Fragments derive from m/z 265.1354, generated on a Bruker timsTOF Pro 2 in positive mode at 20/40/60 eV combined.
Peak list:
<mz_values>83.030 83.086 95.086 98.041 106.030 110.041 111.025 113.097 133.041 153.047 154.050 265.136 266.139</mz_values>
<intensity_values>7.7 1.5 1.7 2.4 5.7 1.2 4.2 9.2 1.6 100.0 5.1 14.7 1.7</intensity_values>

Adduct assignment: [M+H]+. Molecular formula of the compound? C14H17FN2O2. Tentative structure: CCCC1(Nc2nc3c(F)cccc3o2)CCOC1.
